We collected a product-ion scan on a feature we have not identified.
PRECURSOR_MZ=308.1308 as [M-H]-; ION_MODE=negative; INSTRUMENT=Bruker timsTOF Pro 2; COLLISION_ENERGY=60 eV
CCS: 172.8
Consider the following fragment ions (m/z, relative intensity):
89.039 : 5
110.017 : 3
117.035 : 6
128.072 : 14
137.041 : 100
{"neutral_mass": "309.1376", "precursor_ion": "C16H19FNO4-", "fragments": "137.041 C8H6FO-; 128.072 C6H10NO2-; 117.035 C8H5O-; 89.039 C7H5-", "formula": "C16H20FNO4", "rdbe": "7", "groups": "carboxylic acid; amide; methoxy; benzene ring; piperidine; aryl fluoride", "smiles": "COc1ccc(CCC(=O)N2CCCC(C(=O)O)C2)cc1F"}
